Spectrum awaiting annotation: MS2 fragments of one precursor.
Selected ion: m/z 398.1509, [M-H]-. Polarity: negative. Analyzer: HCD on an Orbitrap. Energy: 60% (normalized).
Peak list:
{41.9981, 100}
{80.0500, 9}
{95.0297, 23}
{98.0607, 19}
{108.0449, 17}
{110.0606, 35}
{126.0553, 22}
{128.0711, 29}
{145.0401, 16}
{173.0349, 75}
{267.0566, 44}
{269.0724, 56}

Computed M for [M-H]-: 398.1509 + 1.0073 = 399.1582
59 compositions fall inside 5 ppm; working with C21H22FN3O4 (-3.2 ppm; RDBE 12).
Assigned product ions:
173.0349 C9H5N2O2-, loss of C12H16FNO2
145.0401 C8H5N2O-, loss of C13H16FNO3
128.0711 C6H10NO2-, loss of C15H11FN2O2
126.0553 C6H8NO2-, loss of C15H13FN2O2
110.0606 C6H8NO-, loss of C15H13FN2O3
108.0449 C6H6NO-, loss of C15H15FN2O3
98.0607 C5H8NO-, loss of C16H13FN2O3
95.0297 C6H4F-, loss of C15H17N3O4
41.9981 CNO-, loss of C20H21FN2O3; cyanate
Answer: C21H22FN3O4, C(N)(=O)C1(CNC(=O)c2cccc(NC(=O)c3ccc(F)cc3)c2)CCOCC1
